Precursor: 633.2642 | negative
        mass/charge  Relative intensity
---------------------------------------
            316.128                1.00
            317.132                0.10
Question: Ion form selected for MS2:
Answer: [2M-H]-
Question: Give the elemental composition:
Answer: C14H18F3N3O2
Question: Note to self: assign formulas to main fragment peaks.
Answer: 316.128 C14H17F3N3O2-
Question: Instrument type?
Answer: Bruker timsTOF Pro 2
Question: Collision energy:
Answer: 60 eV
Question: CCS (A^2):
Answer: 234.5
